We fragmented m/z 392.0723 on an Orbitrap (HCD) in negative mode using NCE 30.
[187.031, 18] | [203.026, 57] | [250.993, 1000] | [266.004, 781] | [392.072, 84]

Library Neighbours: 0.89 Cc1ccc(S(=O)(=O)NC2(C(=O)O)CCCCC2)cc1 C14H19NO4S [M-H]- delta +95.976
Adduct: [M-H]-
Neutral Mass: 393.0802
Candidate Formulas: C14H18Cl2F5N3 (-0.6 ppm), C19H20ClNO4S (-1.5 ppm), C13H19ClF3NO7 (-1.6 ppm); 88 CHNOPSFCl formulas within 5 ppm
Formula: C19H20ClNO4S
Smiles: c1cc(-c2ccc(S(=O)(=O)NC3(C(=O)O)CCCCC3)cc2)ccc1Cl
